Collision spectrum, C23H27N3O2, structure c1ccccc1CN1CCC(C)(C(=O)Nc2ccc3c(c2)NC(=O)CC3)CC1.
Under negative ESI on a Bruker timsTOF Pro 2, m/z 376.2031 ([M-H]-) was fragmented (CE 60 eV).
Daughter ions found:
Abundant (over 30%): [161.0721 [C9H9N2O-]; 187.0508 [C10H7N2O2-]]
Less abundant (5 to 30%): [119.0594 [C7H7N2-]; 162.0766]
Collision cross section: 229.2
